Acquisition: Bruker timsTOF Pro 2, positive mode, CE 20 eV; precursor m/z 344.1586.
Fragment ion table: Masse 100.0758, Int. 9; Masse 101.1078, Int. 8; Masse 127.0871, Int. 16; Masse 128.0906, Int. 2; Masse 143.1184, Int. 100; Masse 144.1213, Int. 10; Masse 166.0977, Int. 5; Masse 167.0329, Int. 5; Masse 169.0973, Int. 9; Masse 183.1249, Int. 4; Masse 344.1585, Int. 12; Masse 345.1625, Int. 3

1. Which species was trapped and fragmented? [M+H]+
2. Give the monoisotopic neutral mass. 343.1508
3. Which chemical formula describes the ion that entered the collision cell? C16H21F3N3O2+
4. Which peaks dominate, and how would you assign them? 143.1184 C7H15N2O+, 127.0871 C6H11N2O+, 100.0758 C5H10NO+
5. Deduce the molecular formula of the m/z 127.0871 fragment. C6H11N2O+
6. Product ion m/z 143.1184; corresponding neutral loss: C9H6F3NO
7. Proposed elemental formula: C16H20F3N3O2
8. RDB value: 7
9. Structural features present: amide, urea, benzene ring, aryl fluoride
10. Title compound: 4-acetyl-N-[2-(3,4,5-trifluorophenyl)ethyl]-1,4-diazepane-1-carboxamide
11. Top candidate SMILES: CC(=O)N1CCCN(C(=O)NCCc2cc(F)c(F)c(F)c2)CC1
